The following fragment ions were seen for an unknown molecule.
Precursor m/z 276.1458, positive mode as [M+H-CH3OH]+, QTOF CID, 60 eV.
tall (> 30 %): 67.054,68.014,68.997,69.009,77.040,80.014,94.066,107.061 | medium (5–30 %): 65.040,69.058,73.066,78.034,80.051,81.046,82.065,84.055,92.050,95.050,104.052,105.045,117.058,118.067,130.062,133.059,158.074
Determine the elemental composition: C14H21N5O3
Output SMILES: C(C(O)CC)n1cc(-c2nc(C3(OC)CCCC3)no2)nn1
